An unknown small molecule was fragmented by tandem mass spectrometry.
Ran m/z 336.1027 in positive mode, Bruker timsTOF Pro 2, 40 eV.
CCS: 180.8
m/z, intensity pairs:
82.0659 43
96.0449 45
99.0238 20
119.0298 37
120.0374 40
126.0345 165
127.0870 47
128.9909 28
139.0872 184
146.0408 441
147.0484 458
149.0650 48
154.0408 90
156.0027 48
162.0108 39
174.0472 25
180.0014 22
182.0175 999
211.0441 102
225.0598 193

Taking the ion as [M+H]+, the neutral mass is 336.1027 - 1.0073 = 335.0954 Da.
Elemental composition C15H15ClFN5O (+1.5 ppm, RDBE 10), picked from 77 formulas within 10 ppm.
The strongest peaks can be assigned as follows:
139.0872 C7H11N2O+, loss of C8H5ClFN3
127.0870 C6H11N2O+, loss of C9H5ClFN3
96.0449 C5H6NO+, loss of C10H10ClFN4
Substructure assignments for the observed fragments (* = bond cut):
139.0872 *CN(C)Cc1cc(C)on1
127.0870 *N(C)Cc1cc(C)on1
96.0449 *Cc1cc(C)on1
These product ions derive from c1cc(F)c(Cl)cc1-n1cc(CN(C)Cc2cc(C)on2)nn1, molecular formula C15H15ClFN5O.
